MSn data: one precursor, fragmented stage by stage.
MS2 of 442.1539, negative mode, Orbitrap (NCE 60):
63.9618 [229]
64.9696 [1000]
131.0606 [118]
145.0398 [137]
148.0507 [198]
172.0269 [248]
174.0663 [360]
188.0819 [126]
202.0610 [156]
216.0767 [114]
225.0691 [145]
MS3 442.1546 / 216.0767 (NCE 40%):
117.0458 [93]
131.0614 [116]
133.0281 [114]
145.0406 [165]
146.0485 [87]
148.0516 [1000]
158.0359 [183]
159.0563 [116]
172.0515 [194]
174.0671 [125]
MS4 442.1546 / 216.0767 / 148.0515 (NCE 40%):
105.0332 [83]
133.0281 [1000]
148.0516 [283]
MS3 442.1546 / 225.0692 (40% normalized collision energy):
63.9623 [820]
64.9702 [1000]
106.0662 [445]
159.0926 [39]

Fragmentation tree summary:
C21H24N5O4S-, minus C11H11N3O2 gives C10H13N2O2S-
ADDUCT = [M-H]-
FORMULA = C21H25N5O4S
NAME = N,N-DIMETHYL-5-{5-METHYL-4-[(4-PHENYLPIPERAZIN-1-YL)SULFONYL]FURAN-2-YL}-1H-PYRAZOLE-4-CARBOXAMIDE
SMILES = Cc1oc(-c2[nH]ncc2C(=O)N(C)C)cc1S(=O)(=O)N1CCN(c2ccccc2)CC1
